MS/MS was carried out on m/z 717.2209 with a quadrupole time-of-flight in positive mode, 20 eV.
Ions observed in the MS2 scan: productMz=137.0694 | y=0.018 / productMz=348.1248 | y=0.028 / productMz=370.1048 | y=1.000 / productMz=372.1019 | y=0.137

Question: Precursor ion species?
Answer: [2M+Na]+
Question: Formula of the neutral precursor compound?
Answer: C16H18ClN5O2
Question: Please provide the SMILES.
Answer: C=CCNC(=O)CNC(=O)Nc1nn(-c2ccccc2Cl)cc1C
